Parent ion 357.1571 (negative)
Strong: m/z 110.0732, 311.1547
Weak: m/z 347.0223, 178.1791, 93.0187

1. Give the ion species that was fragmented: [M+HCOO]-
2. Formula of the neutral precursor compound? C17H20N4O2
3. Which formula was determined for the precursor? C18H21N4O4-
4. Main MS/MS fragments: 110.0732 C5H8N3-
5. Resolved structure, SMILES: O=C(CCC1Cc2ccccc2NC1=O)NCCc1ncc[nH]1
6. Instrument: Bruker timsTOF Pro 2
7. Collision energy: 20/40/60 eV combined
8. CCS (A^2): 266.1
